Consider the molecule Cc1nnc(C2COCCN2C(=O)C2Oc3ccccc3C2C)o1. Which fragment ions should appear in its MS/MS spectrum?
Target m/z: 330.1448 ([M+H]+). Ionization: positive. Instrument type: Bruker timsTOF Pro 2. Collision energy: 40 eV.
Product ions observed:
77.039  4 "C6H5+"
79.055  5 "C6H7+"
85.040  23 "C3H5N2O+"
86.060  88 "C4H8NO+"
103.054  4 "C8H7+"
105.070  100 "C8H9+"
133.065  75 "C9H9O+"
137.072  81 "C7H9N2O+"
CCS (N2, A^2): 173.9
